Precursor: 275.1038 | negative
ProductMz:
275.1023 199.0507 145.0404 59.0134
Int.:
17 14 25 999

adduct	[M-H]-
neutral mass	276.1110
candidate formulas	C14H16N2O4 (+0.3 ppm), C6H18ClFN6O3 (-0.8 ppm), C8H17N6O3P (+4.0 ppm); 13 CHNOPSFCl formulas within 5 ppm
formula	C14H16N2O4
rdbe	8
class	Benzopyrans / 1-benzopyrans
smiles	CC(=O)N(O)C1c2cc(C#N)ccc2OC(C)(C)C1O
instrument	Orbitrap ID-X
collision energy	NCE 15
